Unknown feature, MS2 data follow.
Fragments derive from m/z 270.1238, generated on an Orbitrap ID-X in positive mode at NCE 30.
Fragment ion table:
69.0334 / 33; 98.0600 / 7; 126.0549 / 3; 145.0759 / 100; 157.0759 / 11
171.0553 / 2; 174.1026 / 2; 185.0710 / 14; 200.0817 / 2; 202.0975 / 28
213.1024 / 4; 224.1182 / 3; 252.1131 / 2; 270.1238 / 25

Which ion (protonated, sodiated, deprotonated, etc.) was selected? [M+H]+
Monoisotopic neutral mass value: 269.1164
Which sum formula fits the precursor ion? C15H16N3O2+
Product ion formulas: 202.0975 C11H12N3O+; 185.0710 C11H9N2O+; 157.0759 C10H9N2+; 145.0759 C9H9N2+; 69.0334 C4H5O+
Any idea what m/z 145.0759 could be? C9H9N2+
Interpret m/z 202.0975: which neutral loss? C4H4O
MolecularFormula: C15H15N3O2
Number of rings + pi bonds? 10
Can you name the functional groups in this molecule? amide, benzene ring, pyridine
Proposed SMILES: c1cnc2cccc(NC(=O)CNC(=O)C3CC3)c2c1
